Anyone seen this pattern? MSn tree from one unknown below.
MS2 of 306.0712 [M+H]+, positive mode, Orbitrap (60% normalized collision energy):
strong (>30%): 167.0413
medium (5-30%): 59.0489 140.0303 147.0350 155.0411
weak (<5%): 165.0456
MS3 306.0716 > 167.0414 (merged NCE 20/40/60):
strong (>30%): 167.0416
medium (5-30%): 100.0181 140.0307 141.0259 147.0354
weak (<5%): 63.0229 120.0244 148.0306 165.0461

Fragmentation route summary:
C11H14F2N3O3S+ -(C3H9NO3S)-> C8H5F2N2+
- Which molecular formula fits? C11H13F2N3O3S
- Annotated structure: COCCS(=O)(=O)NCc1nc2c(F)c(F)ccc2[nH]1
